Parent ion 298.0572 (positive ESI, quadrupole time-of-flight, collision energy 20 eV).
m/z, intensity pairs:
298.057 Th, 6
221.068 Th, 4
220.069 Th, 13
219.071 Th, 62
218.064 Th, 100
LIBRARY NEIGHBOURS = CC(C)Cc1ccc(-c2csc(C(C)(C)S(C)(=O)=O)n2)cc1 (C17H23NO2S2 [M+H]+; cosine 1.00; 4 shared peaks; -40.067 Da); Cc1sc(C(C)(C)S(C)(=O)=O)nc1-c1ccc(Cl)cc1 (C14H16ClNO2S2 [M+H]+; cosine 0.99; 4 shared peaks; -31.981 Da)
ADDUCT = [M+H]+
FORMULA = C13H15NO3S2
PRECURSOR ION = C13H16NO3S2+
NAME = 4-[2-(2-methanesulfonylpropan-2-yl)-1,3-thiazol-4-yl]phenol
SMILES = CC(C)(c1nc(-c2ccc(O)cc2)cs1)S(C)(=O)=O
